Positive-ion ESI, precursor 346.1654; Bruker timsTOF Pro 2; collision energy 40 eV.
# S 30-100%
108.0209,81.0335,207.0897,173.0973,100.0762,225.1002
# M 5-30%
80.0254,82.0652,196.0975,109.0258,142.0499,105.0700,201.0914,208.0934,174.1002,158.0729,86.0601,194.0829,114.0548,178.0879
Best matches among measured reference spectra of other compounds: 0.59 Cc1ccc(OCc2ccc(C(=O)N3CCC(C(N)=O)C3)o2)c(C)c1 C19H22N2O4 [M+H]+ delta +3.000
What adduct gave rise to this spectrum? [M+H]+
Monoisotopic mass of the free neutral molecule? 345.1576
Candidate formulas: C11H25ClFN5O4 (+0.6 ppm), C19H23NO5 (+1.5 ppm), C23H23NS (+8.7 ppm), C14H27Cl2F2N3 (+9.0 ppm); 50 CHNOPSFCl formulas within 10 ppm
What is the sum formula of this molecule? C19H23NO5
What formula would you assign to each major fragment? 207.0897 C11H13NO3+; 108.0209 C6H4O2+; 81.0335 C5H5O+
Please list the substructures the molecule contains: amide; alcohol; benzene ring; pyrrolidine; furan
Identify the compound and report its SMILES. Cc1ccc(OCc2ccc(C(=O)N3CC(O)CC3CO)o2)c(C)c1
Exam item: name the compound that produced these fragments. 1-{5-[(2,4-dimethylphenoxy)methyl]furan-2-carbonyl}-5-(hydroxymethyl)pyrrolidin-3-ol
